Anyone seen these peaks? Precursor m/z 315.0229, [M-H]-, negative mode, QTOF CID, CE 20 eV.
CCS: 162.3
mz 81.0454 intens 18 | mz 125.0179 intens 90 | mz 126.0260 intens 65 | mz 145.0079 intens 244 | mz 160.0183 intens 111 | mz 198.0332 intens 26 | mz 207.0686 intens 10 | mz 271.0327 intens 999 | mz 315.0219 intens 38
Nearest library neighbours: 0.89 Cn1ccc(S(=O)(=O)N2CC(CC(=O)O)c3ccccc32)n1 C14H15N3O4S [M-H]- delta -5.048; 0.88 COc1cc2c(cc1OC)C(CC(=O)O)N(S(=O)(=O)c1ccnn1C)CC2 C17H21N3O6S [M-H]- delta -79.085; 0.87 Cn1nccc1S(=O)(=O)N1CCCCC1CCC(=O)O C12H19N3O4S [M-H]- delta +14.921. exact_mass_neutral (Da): 316.0300. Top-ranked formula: C10H12N4O4S2. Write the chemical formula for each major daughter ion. 271.0327 C9H11N4O2S2-; 160.0183 C4H6N3O2S-; 145.0079 C4H5N2O2S-; 126.0260 C5H6N2S-; 125.0179 C5H5N2S-. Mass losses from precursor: CO2 (carbon dioxide) to 271.0327. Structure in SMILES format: Cc1sc(CNS(=O)(=O)c2cnn(C)c2)nc1C(=O)O. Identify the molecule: 5-methyl-2-[(1-methyl-1H-pyrazole-4-sulfonamido)methyl]-1,3-thiazole-4-carboxylic acid.
